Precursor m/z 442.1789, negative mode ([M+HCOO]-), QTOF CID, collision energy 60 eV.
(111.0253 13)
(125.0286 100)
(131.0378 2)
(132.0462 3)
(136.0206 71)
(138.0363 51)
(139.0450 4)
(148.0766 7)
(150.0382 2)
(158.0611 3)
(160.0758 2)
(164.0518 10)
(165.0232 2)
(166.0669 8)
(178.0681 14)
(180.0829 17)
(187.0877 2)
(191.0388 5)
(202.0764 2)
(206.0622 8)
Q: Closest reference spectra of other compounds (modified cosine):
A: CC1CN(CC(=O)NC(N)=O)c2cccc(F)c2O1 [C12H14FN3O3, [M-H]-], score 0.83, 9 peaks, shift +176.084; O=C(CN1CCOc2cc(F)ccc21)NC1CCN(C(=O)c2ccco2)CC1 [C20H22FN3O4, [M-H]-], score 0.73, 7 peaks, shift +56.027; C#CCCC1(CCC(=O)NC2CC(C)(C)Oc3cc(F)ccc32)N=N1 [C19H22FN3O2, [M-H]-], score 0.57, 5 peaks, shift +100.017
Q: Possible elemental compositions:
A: C22H24FN3O3 (+1.3 ppm), C16H26F3N3O5 (-4.4 ppm), C20H24ClN7 (+6.4 ppm); 85 CHNOPSFCl formulas within 10 ppm
Q: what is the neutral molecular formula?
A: C22H24FN3O3
Q: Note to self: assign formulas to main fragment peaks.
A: 180.0829 C10H11FNO-; 178.0681 C10H9FNO-; 138.0363 C7H5FNO-; 136.0206 C7H3FNO-; 125.0286 C6H4FNO-
Q: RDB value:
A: 12
Q: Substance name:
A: N-cyclopropyl-3-{[2-(8-fluoro-2-methyl-3,4-dihydro-2H-1,4-benzoxazin-4-yl)acetamido]methyl}benzamide
Q: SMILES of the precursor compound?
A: O=C(NC1CC1)c1cccc(CNC(=O)CN2CC(C)Oc3c(F)cccc32)c1
